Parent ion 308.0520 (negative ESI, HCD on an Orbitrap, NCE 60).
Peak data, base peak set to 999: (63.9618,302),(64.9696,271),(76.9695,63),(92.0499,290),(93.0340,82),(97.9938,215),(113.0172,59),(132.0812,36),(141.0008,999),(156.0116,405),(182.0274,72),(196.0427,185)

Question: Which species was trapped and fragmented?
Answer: [M-H]-
Question: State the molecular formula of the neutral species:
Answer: C13H15N3O2S2
Question: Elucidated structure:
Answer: O=S(=O)(NC1CCN(c2nccs2)C1)c1ccccc1
